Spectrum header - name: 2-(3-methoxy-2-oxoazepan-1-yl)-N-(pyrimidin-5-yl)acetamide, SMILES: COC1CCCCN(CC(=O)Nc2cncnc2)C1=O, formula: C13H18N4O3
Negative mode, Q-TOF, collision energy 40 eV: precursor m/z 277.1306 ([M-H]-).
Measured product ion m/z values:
67.030 [4] [C3H3N2-] / 94.041 [100] [C4H4N3-] / 120.020 [3] [C5H2N3O-] / 134.036 [17] [C6H4N3O-] / 142.087 [3] [C7H12NO2-]
149.047 [3] [C6H5N4O-] / 150.055 [2] [C8H8NO2-] / 151.062 [7] [C6H7N4O-] / 217.110 [6] [C11H13N4O-] / 249.137 [14] [C12H17N4O2-]
277.131 [13] [C13H17N4O3-]
CCS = 166.8
